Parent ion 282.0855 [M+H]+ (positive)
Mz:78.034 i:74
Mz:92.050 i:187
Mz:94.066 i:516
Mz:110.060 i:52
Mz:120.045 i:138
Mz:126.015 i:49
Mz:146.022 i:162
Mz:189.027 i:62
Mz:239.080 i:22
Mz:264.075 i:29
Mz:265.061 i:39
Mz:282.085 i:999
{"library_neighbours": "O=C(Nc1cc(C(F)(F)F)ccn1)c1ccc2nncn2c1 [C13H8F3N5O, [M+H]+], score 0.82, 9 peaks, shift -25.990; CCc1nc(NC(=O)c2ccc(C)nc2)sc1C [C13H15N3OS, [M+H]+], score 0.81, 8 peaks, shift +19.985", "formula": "C13H10F3N3O", "name": "6-methyl-N-[4-(trifluoromethyl)pyridin-2-yl]pyridine-3-carboxamide", "smiles": "Cc1ccc(C(=O)Nc2cc(C(F)(F)F)ccn2)cn1", "instrument": "Bruker timsTOF Pro 2", "collision_energy": "stepped 20/40/60 eV", "ccs": "159.7"}
